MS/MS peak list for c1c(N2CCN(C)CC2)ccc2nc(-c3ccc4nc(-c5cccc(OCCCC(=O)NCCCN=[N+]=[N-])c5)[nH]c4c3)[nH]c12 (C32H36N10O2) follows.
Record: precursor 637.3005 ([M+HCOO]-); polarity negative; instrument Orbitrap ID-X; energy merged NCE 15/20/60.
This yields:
591.294 (100) <C32H35N10O2->, 563.287 (3), 508.245 (3) <C29H30N7O2->, 423.193 (62) <C25H23N6O->, 422.185 (12), 395.198 (2), 394.190 (23), 366.135 (3) <C22H16N5O->, 364.119 (23) <C22H14N5O->, 352.119 (15) <C21H14N5O->, 339.111 (14), 324.101 (2)
